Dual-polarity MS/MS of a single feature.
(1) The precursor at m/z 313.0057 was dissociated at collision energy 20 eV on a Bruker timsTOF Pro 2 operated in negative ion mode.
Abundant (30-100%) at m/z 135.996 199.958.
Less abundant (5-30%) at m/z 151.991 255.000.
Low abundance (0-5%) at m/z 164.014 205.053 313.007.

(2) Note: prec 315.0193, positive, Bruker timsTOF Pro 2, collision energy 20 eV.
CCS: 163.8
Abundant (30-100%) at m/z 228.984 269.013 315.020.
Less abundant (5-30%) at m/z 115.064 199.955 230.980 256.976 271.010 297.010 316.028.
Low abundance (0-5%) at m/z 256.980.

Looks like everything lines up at 314.0130 from 313.0057 as [M-H]-; 314.0120 from 315.0193 as [M+H]+ neutral.
FORMULA	C12H11ClN2O4S
FRAGMENTS	from the [M+H]+ precursor, 297.010 C12H10ClN2O3S+, 269.013 C11H10ClN2O2S+, 228.984 C8H6ClN2O2S+, 199.955 C7H3ClNO2S+, 115.064 C5H9NO2+
NAME	2-[N-(prop-2-en-1-yl)-4-chloro-2-cyanobenzenesulfonamido]acetic acid
SMILES	c1(S(=O)(=O)N(CC=C)CC(=O)O)ccc(Cl)cc1C#N
